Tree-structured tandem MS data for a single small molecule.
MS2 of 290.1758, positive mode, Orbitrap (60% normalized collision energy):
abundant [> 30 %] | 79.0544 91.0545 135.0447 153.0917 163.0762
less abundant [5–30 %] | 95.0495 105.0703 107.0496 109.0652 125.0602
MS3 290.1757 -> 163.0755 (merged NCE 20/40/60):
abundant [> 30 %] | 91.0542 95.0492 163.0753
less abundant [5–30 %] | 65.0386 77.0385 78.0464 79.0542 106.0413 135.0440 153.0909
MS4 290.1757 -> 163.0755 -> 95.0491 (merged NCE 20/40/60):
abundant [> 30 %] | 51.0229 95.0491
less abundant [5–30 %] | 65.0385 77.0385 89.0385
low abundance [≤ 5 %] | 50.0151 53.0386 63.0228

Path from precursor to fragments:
C17H24NO3+ -(C7H13NO)-> C10H11O2+ -(C4H4O)-> C6H7O+
ADDUCT: [M+H]+
FORMULA: C17H23NO3
SMILES: CCOc1cc(C(=O)N2CCC3(CCO3)CC2)ccc1C
NAME: 7-(3-ethoxy-4-methylbenzoyl)-1-oxa-7-azaspiro[3.5]nonane
